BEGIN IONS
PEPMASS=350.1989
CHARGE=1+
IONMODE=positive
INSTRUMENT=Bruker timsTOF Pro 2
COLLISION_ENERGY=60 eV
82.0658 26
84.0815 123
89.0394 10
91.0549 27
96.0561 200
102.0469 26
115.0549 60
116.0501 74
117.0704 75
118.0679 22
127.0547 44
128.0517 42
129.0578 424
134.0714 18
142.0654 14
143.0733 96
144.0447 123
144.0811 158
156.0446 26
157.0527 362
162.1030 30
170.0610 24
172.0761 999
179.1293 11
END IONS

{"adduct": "[M+H]+", "neutral_mass": "349.1903", "precursor_ion": "C20H24N5O+", "fragments": "172.0761 C11H10NO+, 157.0527 C8H5N4+, 144.0811 C10H10N+, 129.0578 C9H7N+, 96.0561 C4H6N3+", "diagnostic_ions": "84.0815 = tetrahydropyridinium (piperidine type)", "formula": "C20H23N5O", "rdbe": "12", "groups": "amide; aniline nitrogen; benzene ring; indole; piperidine", "smiles": "CCc1cccc2c(C(=O)N3CCC(Nc4cccnn4)CC3)c[nH]c12", "name": "N-[1-(7-ethyl-1H-indole-3-carbonyl)piperidin-4-yl]pyridazin-3-amine"}
